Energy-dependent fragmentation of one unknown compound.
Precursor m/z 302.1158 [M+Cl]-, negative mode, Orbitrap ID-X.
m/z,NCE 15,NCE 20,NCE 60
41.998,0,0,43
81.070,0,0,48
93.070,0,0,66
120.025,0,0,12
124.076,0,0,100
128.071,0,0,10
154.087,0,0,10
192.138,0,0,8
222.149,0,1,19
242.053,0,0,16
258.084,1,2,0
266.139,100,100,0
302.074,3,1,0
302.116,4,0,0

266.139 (C14H20NO4-) rules the low-energy spectrum, and 124.076 (C7H10NO-) rules the high-energy one.
FORMULA: C14H21NO4
SMILES: O=C(O)C1CCCN(C(=O)C2CC23CCOCC3)C1
